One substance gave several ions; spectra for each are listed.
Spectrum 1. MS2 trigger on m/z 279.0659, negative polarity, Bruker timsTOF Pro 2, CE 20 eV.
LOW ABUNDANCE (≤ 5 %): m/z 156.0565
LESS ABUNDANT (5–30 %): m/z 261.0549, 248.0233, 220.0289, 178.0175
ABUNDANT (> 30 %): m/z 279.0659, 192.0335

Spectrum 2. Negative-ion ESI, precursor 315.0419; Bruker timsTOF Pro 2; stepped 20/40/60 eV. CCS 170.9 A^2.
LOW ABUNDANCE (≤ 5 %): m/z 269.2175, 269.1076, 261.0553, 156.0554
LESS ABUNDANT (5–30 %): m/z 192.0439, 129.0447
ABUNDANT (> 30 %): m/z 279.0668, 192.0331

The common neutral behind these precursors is 280.0732 from 279.0659 as [M-H]-; 280.0725 from 315.0419 as [M+Cl]-.
What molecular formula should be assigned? C12H13ClN4O2. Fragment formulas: from the [M+Cl]- precursor, 279.0668 C12H12ClN4O2-; 261.0553 C12H10ClN4O-; 192.0331 C9H7ClN3-; 129.0447 C8H5N2-. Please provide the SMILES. CNC(=O)C(O)CNc1ccc2cc(Cl)cnc2n1. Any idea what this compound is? 3-[(6-chloro-1,8-naphthyridin-2-yl)amino]-2-hydroxy-N-methylpropanamide.
